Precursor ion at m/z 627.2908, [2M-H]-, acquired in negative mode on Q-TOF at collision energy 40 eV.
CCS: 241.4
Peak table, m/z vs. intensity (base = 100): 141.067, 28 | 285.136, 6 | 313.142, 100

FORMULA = C15H18N6O2
PRECURSOR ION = C30H35N12O4-
GROUPS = amide; lactam; benzene ring
NAME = 6-oxo-N-{1-[4-(2H-1,2,3,4-tetrazol-5-yl)phenyl]ethyl}piperidine-2-carboxamide
SMILES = CC(NC(=O)C1CCCC(=O)N1)c1ccc(-c2nn[nH]n2)cc1
